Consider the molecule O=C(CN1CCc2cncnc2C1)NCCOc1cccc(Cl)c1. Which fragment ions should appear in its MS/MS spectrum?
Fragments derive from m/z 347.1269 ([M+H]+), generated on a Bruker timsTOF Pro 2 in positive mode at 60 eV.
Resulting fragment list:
**+++ [over 30%]** 120.0579; 134.0718; 135.0792; 148.0880
**++ [5 to 30%]** 104.0499; 108.0684; 119.0605; 120.0687; 121.0717; 121.0776; 132.0717
**+ [up to 5%]** 80.0512
CCS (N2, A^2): 170.7
